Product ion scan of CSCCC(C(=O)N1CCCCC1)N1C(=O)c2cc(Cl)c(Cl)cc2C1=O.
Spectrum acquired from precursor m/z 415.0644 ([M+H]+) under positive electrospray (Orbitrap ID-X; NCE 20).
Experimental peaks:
61.0103 74 C2H5S+
86.0960 17 C5H12N+
119.0851 9
253.9768 9 C11H6Cl2NO2+
301.9803 100 C12H10Cl2NO2S+
329.9753 29 C13H10Cl2NO3S+
367.0609 51 C17H17Cl2N2O3+
415.0646 8 C18H21Cl2N2O3S+
